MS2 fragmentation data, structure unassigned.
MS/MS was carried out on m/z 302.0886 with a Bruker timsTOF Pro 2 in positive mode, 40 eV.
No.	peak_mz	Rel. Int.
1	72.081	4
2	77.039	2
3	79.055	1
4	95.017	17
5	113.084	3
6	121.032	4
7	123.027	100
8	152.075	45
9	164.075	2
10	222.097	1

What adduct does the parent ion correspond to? [M+H]+
Formula: C13H19NO3S2
Which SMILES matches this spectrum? c1ccccc1SCC(=O)N(C)C(C)CS(C)(=O)=O
